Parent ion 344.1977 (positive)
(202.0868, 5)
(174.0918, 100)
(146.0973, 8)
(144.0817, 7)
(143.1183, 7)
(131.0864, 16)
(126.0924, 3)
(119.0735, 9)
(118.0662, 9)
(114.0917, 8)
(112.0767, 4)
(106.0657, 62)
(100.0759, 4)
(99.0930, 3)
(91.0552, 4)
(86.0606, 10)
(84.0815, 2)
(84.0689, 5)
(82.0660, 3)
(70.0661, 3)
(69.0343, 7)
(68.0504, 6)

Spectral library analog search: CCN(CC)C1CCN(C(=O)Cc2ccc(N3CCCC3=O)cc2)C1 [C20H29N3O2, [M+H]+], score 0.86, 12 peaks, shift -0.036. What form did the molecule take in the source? [M+H]+. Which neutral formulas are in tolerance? C14H28F3N3OS (-0.3 ppm), C17H30NO4P (-2.4 ppm), C19H25N3O3 (+2.4 ppm); 39 CHNOPSFCl formulas within 10 ppm. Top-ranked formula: C19H25N3O3. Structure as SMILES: CN1CCOC2CN(C(=O)Cc3ccc(N4CCCC4=O)cc3)CC21. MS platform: Bruker timsTOF Pro 2. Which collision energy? 60 eV. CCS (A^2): 175.3.
